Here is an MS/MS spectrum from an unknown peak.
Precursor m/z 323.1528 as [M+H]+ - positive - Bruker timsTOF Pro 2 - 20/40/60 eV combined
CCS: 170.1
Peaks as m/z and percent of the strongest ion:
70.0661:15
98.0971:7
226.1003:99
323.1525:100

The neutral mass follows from [M+H]+ as 323.1528 - 1.0073 = 322.1455 Da.
Elemental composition C17H23ClN2O2 (+2.2 ppm, RDBE 7), picked from 39 formulas within 10 ppm.
Interpretation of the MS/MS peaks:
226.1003 C12H17ClNO+, loss of C5H7NO
98.0971 C6H12N+, loss of C11H12ClNO2
70.0661 C4H8N+, loss of C13H16ClNO2; pyrrolinium (proline/pyrrolidine immonium)
Assigned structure c1(Cl)ccccc1OCC1CCCN(C(=O)C2CCCN2)C1; molecular formula C17H23ClN2O2.
